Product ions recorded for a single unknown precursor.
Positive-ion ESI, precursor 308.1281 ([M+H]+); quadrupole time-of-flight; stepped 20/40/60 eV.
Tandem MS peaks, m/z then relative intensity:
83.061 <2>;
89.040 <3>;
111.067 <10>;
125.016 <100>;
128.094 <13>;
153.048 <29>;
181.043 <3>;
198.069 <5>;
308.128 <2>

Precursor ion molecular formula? C14H19ClN5O+
What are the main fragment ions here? 198.069 C10H13ClNO+; 153.048 C9H10Cl+; 128.094 C4H10N5+; 125.016 C7H6Cl+; 111.067 C4H7N4+; 89.040 C7H5+
Give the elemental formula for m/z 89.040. C7H5+
Any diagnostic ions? 125.016 = chlorobenzyl
Which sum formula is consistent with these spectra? C14H18ClN5O
Structure, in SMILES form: CC(Cc1ccccc1Cl)C(=O)NC(C)(C)c1nn[nH]n1
